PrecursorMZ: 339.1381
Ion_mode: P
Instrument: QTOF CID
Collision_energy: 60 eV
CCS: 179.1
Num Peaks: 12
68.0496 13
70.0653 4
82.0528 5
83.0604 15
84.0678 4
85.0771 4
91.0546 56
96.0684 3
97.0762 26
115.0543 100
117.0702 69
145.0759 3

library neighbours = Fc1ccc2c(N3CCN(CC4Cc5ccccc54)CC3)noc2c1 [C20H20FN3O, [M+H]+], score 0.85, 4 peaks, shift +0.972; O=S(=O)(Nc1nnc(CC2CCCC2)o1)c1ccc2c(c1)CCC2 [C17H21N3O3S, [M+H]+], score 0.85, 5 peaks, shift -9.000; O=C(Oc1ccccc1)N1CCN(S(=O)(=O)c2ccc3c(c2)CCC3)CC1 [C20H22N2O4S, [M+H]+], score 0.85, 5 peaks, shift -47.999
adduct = [M+H]+
candidate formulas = C16H22N2O4S (+2.4 ppm), C15H27ClO4S (-3.1 ppm), C9H17ClF2N10 (+4.1 ppm), C14H19FN6OS (-5.0 ppm), C17H23FN2S2 (+6.4 ppm); 68 CHNOPSFCl formulas within 10 ppm
formula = C16H22N2O4S
precursor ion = C16H23N2O4S+
diagnostic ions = 91.0546 = benzyl/tropylium
name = 1-[4-(2,3-dihydro-1H-indene-5-sulfonyl)piperazin-1-yl]-2-methoxyethan-1-one
smiles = COCC(=O)N1CCN(S(=O)(=O)c2ccc3c(c2)CCC3)CC1
